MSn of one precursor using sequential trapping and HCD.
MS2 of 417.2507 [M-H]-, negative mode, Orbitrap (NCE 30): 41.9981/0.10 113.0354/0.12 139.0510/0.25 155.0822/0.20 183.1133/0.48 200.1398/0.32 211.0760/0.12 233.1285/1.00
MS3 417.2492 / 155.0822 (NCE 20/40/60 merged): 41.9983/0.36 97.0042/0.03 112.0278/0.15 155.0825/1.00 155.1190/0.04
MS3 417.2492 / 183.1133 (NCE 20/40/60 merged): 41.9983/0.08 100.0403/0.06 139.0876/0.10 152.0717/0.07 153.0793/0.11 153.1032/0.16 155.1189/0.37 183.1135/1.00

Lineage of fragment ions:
C22H33N4O4-, minus C15H22N2O2 gives C7H11N2O2-
C22H33N4O4-, minus C13H18N2O2 gives C9H15N2O2-
{"formula": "C22H34N4O4", "class": "Carboxylic acids and derivatives / Amino acids, peptides, and analogues", "smiles": "CC=CC=CC=CC(=O)N(C)C(C(=O)NC(C)C(=O)N1CCCC1C(N)=O)C(C)C"}
